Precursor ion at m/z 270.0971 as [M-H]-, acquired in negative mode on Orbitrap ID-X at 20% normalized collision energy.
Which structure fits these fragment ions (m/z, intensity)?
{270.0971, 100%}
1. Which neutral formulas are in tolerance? C11H12F3N5 (-0.4 ppm), C13H18FNO2S (+0.5 ppm), C10H19F2NO3S (-3.7 ppm), C8H13F4N5O (-4.6 ppm), C16H17NOS (+4.8 ppm); 10 CHNOPSFCl formulas within 5 ppm
2. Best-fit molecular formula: C11H12F3N5
